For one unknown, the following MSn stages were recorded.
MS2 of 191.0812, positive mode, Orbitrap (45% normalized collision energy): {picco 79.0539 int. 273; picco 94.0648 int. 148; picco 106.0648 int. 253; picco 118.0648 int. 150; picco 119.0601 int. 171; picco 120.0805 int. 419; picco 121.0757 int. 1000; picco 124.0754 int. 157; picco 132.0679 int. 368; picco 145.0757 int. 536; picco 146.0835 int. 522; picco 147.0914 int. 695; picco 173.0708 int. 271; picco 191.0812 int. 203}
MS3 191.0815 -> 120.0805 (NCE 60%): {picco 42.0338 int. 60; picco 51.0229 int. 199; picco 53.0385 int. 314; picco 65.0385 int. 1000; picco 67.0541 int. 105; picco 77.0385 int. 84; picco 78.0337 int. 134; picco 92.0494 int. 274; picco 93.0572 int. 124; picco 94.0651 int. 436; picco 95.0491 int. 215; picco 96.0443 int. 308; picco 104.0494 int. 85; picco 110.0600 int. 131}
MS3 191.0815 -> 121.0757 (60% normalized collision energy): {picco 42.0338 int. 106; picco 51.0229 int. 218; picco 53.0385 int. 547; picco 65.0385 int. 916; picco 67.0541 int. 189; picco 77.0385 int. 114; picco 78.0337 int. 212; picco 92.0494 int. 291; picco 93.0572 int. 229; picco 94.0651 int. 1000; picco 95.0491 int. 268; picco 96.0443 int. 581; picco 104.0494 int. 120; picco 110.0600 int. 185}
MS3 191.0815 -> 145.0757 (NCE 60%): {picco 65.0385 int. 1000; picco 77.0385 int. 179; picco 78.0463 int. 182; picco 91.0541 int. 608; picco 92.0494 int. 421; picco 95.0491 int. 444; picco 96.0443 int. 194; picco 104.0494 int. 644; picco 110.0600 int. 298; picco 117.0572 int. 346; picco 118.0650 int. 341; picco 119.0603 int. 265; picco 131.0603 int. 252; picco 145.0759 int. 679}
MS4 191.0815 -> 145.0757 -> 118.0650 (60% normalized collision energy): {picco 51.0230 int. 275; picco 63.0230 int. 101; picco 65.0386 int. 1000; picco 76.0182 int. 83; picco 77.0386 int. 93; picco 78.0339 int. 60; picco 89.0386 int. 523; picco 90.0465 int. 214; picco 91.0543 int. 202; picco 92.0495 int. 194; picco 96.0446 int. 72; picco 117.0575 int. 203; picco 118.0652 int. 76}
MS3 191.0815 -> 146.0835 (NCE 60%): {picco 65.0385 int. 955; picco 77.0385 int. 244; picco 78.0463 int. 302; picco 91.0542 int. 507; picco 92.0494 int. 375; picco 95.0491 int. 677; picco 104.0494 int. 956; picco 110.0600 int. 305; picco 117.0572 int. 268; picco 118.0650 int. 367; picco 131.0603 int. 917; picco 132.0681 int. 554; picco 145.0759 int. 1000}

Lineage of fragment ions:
C10H11N2O2+ -(CH2O2)-> C9H9N2+ -(CHN)-> C8H8N+
C10H11N2O2+ -(CHO2)-> C9H10N2+
Which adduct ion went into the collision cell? [M+H]+. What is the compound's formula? C10H10N2O2. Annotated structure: Cc1nn2c(C)cccc2c1C(=O)O.
